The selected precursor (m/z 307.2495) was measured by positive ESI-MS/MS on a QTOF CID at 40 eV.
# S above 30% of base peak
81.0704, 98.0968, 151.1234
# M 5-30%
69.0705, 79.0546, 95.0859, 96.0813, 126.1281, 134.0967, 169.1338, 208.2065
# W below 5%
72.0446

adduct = [M+H]+
neutral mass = 306.2420
fragments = 126.1281 C8H16N+; 98.0968 C6H12N+; 81.0704 C6H9+; 79.0546 C6H7+; 69.0705 C5H9+
diagnostic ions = 69.0705 = prenyl cation
formula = C17H30N4O
name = {1-[(1R,2S)-2-[(6-methylhept-5-en-2-yl)amino]cyclohexyl]-1H-1,2,3-triazol-4-yl}methanol
smiles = CC(C)=CCCC(C)NC1CCCCC1n1cc(CO)nn1
